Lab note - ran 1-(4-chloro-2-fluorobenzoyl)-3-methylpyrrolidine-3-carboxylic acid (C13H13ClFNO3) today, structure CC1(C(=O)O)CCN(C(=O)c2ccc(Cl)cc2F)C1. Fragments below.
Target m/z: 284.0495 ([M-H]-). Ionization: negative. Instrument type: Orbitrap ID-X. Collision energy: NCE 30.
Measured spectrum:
over 30%	128.9912 [C6H3ClF-]
5 to 30%	240.0592 [C12H12ClFNO-] / 284.0490 [C13H12ClFNO3-]
up to 5%	172.9808
